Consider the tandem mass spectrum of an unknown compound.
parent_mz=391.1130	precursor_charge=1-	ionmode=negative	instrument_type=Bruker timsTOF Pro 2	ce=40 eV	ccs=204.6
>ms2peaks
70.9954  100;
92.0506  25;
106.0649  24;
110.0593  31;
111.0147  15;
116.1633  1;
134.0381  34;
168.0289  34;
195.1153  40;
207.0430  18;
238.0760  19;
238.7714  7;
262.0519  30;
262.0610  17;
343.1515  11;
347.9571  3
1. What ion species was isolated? [M-H]-
2. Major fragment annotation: 110.0593 C6H8NO-; 106.0649 C7H8N-; 92.0506 C6H6N-
3. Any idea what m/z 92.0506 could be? C6H6N-
4. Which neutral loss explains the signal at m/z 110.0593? C13H12FNO3S
5. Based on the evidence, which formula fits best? C19H21FN2O4S
6. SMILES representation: Cc1nc(Cc2ccc(F)cc2)sc1C(=O)N(CC(=O)O)C1CCOCC1
